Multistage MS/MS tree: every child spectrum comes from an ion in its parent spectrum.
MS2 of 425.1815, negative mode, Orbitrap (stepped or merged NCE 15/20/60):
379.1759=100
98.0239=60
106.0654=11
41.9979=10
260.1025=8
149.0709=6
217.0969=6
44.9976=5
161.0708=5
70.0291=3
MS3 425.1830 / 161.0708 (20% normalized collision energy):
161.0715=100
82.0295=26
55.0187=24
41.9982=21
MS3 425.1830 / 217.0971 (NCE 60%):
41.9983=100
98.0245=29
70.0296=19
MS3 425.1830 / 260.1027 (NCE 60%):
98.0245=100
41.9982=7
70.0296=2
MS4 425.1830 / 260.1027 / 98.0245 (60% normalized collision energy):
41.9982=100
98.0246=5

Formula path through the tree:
C22H25N4O5-, minus C13H16N2O4 gives C9H9N2O-
C22H25N4O5-, minus C10H12N2O3 gives C12H13N2O2-
C22H25N4O5-, minus C9H11NO2 gives C13H14N3O3-, minus C9H10N2O gives C4H4NO2-
1. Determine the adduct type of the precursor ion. [M+HCOO]-
2. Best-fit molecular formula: C21H24N4O3
3. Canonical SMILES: O=C(CCNC(=O)C1CC(=O)N(Cc2ccccc2)C1)NCc1cccnc1
